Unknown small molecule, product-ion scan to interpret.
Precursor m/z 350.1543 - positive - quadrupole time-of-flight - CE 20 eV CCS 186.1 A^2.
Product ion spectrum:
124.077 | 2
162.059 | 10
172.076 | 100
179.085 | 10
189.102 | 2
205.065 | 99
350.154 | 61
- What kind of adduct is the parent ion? [M+H]+
- Write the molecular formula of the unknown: C17H23N3O3S
- Identified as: [1-(4,6-dimethyl-1H-indole-2-carbonyl)piperidin-3-yl]methanesulfonamide
- Elucidated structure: Cc1cc(C)c2cc(C(=O)N3CCCC(CS(N)(=O)=O)C3)[nH]c2c1
